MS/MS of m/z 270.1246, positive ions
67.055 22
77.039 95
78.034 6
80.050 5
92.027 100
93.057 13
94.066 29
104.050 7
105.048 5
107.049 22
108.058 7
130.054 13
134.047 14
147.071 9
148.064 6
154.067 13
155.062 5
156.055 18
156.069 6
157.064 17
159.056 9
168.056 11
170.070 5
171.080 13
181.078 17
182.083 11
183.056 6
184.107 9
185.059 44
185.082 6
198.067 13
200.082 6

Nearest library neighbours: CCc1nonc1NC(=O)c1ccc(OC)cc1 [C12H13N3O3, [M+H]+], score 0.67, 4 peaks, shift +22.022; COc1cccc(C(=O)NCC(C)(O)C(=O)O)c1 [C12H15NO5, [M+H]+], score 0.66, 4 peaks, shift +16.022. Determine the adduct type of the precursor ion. [M+H]+. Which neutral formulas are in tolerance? C8H15N9S (+0.8 ppm), C15H15N3O2 (+3.3 ppm), C9H17F2N3O4 (-5.2 ppm), C7H19N5O4S (+5.8 ppm), C10H21FNO4P (-7.1 ppm); 18 CHNOPSFCl formulas within 10 ppm. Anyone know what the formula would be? C15H15N3O2. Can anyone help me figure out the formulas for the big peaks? 181.078 C12H9N2+, 156.055 C9H6N3+, 134.047 C7H6N2O+, 107.049 C7H7O+, 94.066 C6H8N+, 92.027 C4H2N3+, 77.039 C6H5+, 67.055 C5H7+. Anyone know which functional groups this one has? methoxy; nitrile; benzene ring. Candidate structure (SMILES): COc1cccc(-c2noc(C3(C#N)CCCC3)n2)c1. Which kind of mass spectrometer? Bruker timsTOF Pro 2. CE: 60 eV. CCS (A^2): 165.4.
